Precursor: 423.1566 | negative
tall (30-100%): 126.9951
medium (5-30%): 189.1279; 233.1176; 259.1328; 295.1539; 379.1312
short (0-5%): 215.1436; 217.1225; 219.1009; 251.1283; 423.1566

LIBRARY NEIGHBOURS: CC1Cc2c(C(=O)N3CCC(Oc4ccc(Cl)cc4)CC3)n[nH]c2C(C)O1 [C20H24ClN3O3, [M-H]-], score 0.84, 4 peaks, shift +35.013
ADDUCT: [M-H]-
FORMULA: C22H29ClO6
CLASS: Fatty Acyls / Eicosanoids
SMILES: O=C(O)CCCC=CCC1C(O)CC(O)C1C=CC(O)COc1cccc(Cl)c1
NAME: cloprostenol
INSTRUMENT: Orbitrap ID-X
COLLISION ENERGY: NCE 30%
